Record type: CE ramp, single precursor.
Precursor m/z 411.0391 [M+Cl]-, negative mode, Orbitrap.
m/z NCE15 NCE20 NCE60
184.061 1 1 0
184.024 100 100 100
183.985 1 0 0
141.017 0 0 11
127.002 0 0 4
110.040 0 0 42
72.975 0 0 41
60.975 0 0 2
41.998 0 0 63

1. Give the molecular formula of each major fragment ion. 184.024 C8H7FNOS-, 110.040 C6H5FN-, 72.975 C2HOS-, 41.998 CNO-
2. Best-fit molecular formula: C18H14F2N2O3S
3. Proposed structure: O=C(CSC1CC(=O)N(c2ccc(F)cc2)C1=O)Nc1cccc(F)c1
4. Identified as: N-(3-fluorophenyl)-2-[1-(4-fluorophenyl)-2,5-dioxopyrrolidin-3-yl]sulfanylacetamide
